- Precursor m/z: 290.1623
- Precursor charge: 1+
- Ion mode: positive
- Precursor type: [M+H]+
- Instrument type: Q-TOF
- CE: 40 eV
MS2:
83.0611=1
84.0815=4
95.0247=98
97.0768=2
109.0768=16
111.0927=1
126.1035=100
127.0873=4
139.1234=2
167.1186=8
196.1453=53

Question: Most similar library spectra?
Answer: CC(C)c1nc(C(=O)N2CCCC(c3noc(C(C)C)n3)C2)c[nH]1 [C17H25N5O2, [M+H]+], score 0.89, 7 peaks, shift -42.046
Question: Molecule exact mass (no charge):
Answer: 289.1539
Question: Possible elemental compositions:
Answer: C9H22F3N5S (+0.8 ppm), C13H24ClN3O2 (-2.4 ppm), C14H19N5O2 (+4.0 ppm), C11H20F5N3 (-9.4 ppm), C19H19N3 (-9.9 ppm); 15 CHNOPSFCl formulas within 10 ppm
Question: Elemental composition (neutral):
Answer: C14H19N5O2
Question: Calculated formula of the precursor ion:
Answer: C14H20N5O2+
Question: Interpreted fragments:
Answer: 196.1453 C10H18N3O+; 167.1186 C9H15N2O+; 126.1035 C6H12N3+; 109.0768 C6H9N2+; 95.0247 C4H3N2O+
Question: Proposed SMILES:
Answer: C1C(c2noc(C(C)C)n2)CCCN1C(=O)c1cnc[nH]1
